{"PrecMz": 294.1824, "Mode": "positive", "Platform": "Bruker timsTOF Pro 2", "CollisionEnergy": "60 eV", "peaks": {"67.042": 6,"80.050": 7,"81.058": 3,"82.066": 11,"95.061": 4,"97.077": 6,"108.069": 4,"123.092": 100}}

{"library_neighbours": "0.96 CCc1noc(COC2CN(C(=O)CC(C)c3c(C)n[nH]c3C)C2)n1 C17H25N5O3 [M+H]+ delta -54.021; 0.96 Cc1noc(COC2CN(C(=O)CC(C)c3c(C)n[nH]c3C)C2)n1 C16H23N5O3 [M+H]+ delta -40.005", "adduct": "[M+H]+", "formula": "C15H23N3O3", "smiles": "COC(=O)C1(CNC(=O)CC(C)c2c(C)n[nH]c2C)CC1"}
